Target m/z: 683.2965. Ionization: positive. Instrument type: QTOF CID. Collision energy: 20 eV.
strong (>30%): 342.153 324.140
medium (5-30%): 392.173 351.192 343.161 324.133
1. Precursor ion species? [2M+H]+
2. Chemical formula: C17H21F2NO4
3. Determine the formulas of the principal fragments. 324.140 C17H20F2NO3+
4. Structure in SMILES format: C(Cc1cccc(F)c1F)C(=O)NCC(C(=O)O)C1CCOCC1
